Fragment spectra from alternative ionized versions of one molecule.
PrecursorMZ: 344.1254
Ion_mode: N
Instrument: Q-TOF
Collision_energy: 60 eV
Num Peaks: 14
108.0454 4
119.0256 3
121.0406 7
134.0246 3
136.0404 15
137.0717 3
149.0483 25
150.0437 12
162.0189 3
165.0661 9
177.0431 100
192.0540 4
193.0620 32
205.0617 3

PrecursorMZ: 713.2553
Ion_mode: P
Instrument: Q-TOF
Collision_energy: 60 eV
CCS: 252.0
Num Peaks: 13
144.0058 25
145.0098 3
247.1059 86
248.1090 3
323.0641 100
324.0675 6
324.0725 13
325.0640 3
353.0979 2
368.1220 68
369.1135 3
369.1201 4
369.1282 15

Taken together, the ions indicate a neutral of 345.1327 from 344.1254 as [M-H]-, 345.1330 from 713.2553 as [2M+Na]+.
Question: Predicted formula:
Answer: C17H19N3O5
Question: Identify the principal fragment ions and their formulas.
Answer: from the [M-H]- precursor, 177.0431 C9H7NO3-, 149.0483 C8H7NO2-, 121.0406 C6H5N2O-, 108.0454 C6H6NO-
Question: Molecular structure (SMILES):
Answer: COc1cc(NC(=O)c2cccnc2O)c(C(=O)N(C)C)cc1OC
